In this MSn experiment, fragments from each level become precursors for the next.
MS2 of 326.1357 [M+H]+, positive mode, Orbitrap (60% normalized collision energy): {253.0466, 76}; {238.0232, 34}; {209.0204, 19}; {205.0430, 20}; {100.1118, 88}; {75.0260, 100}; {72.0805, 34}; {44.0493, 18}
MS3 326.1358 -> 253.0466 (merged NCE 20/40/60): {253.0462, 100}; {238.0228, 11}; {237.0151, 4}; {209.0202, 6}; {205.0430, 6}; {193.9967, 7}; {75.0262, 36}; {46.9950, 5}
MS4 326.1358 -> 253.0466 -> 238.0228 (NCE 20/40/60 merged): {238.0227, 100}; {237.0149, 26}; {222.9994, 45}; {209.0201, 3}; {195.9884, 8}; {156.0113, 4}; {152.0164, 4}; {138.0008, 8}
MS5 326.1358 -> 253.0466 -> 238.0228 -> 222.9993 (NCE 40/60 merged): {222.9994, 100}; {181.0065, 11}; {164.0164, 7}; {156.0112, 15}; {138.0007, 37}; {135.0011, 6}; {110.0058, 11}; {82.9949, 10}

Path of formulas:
C15H24N3OS2+ -(C4H11N)-> C11H13N2OS2+ -(CH3)-> C10H10N2OS2+ -(CH3)-> C9H7N2OS2+
Formula	C15H23N3OS2
Smiles	CCN(CC)CCOc1nc(SC)nc2sc(C)c(C)c12
